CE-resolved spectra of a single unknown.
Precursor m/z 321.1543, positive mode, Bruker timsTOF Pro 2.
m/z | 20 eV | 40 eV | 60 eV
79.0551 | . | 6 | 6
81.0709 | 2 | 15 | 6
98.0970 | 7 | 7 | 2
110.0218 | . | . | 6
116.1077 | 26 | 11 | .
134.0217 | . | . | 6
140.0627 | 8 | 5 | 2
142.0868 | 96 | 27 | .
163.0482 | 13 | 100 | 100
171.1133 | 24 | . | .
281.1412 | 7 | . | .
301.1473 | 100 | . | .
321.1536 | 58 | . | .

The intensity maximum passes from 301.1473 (C13H19F2N4O2+) at low energy to 163.0482 (C6H6F3N2+) at high energy.
- How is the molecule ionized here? [M+H]+
- Which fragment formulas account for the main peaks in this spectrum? 301.1473 C13H19F2N4O2+; 171.1133 C8H15N2O2+; 163.0482 C6H6F3N2+; 142.0868 C7H12NO2+; 116.1077 C6H14NO+; 81.0709 C6H9+
- Which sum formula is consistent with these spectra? C13H19F3N4O2
- Tentative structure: CC1CN(C(=O)NCc2cn(C)nc2C(F)(F)F)CC1CO
